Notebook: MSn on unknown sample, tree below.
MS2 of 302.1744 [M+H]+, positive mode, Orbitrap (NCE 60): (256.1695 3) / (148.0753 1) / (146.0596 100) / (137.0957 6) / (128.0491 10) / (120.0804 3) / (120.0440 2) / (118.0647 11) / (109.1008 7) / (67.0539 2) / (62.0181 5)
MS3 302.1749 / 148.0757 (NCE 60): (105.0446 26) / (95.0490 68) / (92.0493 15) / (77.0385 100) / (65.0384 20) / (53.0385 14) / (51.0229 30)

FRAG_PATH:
C18H24NO3+, minus C9H14O2 gives C9H10NO+
- Which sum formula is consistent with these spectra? C18H23NO3
- What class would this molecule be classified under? Organoheterocyclic compounds / Indoles and derivatives
- Compound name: 3-(2,3-dihydro-1H-indol-1-ylcarbonyl)-1,2,2-trimethylcyclopentanecarboxylic acid
- Top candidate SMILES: CC1(C)C(C(=O)N2CCc3ccccc32)CCC1(C)C(=O)O
